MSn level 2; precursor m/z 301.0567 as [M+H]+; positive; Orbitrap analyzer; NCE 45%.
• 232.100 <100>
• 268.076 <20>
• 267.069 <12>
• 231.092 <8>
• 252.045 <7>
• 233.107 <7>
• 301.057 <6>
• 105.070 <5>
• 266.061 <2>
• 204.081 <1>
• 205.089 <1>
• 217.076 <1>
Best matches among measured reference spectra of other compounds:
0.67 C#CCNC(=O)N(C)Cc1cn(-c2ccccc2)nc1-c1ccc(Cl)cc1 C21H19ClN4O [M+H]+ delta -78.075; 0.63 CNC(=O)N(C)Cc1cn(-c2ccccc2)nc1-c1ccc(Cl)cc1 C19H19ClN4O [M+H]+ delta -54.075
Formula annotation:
C16H13ClN2S
rdbe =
11
What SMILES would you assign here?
C1(=S)CN=C(c2ccccc2C)c2cc(Cl)ccc2N1
